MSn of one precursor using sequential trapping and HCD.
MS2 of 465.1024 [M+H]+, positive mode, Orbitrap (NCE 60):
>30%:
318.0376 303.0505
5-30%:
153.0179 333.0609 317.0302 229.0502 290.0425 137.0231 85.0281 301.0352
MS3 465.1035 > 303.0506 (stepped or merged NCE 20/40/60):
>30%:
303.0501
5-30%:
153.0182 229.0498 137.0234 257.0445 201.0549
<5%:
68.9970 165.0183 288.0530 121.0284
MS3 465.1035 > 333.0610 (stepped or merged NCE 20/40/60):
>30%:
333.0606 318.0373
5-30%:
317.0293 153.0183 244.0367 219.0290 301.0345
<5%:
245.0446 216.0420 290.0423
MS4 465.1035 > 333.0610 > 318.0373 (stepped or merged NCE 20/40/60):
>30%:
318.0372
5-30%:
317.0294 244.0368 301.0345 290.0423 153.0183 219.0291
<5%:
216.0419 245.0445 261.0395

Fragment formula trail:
C21H21O12+ -(C6H10O5)-> C15H11O7+
C21H21O12+ -(C5H8O4)-> C16H13O8+ -(CH3)-> C15H10O8+
FORMULA: C21H20O12
NP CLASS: Shikimates and Phenylpropanoids; Flavonoids
SMILES: O=c1c(O)c(-c2ccc(O)c(OC3OC(CO)C(O)C(O)C3O)c2)oc2cc(O)cc(O)c12
NAME: quercetin-3'-glucoside
REPORTED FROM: Gossypium hirsutum, Gossypium arboreum
